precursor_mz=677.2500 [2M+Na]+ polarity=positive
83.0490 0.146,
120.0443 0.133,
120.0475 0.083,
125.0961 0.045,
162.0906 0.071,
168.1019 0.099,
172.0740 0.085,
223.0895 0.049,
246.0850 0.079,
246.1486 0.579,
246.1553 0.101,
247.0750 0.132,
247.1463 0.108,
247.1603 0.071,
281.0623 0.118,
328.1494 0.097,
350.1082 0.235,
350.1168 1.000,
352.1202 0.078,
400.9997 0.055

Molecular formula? C14H16F3N5O
What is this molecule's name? 2-(1-methyl-1H-pyrazol-4-yl)-1-[3-(trifluoromethyl)-1H-pyrazole-5-carbonyl]piperidine
Which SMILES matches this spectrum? Cn1cc(C2CCCCN2C(=O)c2cc(C(F)(F)F)n[nH]2)cn1
Which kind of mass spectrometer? Bruker timsTOF Pro 2
CE: 60 eV
CCS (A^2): 248.0
